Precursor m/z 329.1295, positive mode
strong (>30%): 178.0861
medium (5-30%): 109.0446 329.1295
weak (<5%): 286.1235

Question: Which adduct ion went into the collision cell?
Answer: [M+H-H2O]+
Question: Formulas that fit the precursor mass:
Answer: C18H19FN2O4 (-0.3 ppm), C13H28ClFN2OS2 (+3.5 ppm), C11H16F6N6 (-3.7 ppm), C15H26ClF3OS (-4.9 ppm); 43 CHNOPSFCl formulas within 5 ppm
Question: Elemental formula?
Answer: C18H19FN2O4
Question: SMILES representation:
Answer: CC(O)(CNC(=O)NCc1ccc(F)cc1)c1ccc2c(c1)OCO2
Question: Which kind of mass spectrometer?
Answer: Orbitrap ID-X
Question: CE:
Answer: NCE 20%
